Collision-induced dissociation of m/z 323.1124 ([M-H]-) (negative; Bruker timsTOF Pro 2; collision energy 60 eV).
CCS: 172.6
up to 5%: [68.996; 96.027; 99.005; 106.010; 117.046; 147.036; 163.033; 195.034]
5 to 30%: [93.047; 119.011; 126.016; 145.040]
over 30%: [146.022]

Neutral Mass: 324.1198
Fragments: 146.022 C6H3F3N-; 145.040 C8H5N2O-; 126.016 C6H2F2N-; 106.010 C6HFN-; 68.996 CF3-
Formula: C15H15F3N4O
Smiles: O=C(c1cnccc1C(F)(F)F)N1CCC(c2ccn[nH]2)CC1
